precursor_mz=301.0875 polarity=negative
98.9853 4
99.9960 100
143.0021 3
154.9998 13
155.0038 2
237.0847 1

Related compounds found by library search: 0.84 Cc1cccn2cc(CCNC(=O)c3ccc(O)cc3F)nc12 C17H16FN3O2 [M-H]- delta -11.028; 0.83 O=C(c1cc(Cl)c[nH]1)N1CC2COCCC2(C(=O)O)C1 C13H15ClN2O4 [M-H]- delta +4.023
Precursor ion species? [M-H]-
Possible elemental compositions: C12H16ClFN4O2 (+0.6 ppm), C17H15FO4 (-2.2 ppm), C12H24ClFOS2 (+2.2 ppm); 57 CHNOPSFCl formulas within 10 ppm
Which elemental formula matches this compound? C12H16ClFN4O2
What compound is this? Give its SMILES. c1(C(=O)NCC2CC(F)CN2CC(N)=O)cc(Cl)c[nH]1
Which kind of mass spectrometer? Bruker timsTOF Pro 2
Energy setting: 60 eV
Collision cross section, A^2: 165.3
